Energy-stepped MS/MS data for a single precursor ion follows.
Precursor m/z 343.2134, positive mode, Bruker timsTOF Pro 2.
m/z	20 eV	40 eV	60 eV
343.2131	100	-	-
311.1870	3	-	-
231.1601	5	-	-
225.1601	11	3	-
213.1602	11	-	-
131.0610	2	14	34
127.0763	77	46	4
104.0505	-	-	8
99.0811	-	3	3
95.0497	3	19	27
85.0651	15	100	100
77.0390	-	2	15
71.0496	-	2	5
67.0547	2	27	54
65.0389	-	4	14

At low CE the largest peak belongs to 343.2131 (C19H27N4O2+); by high CE, 85.0651 (C5H9O+) is largest.
Name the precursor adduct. [M+H]+
Key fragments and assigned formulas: 225.1601 C12H21N2O2+, 213.1602 C11H21N2O2+, 131.0610 C8H7N2+, 127.0763 C7H11O2+, 95.0497 C6H7O+, 85.0651 C5H9O+, 77.0390 C6H5+, 67.0547 C5H7+
Determine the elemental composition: C19H26N4O2
What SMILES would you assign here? COCCC1(C(=O)N2CCN(Cc3nc4ccccc4[nH]3)CC2)CC1
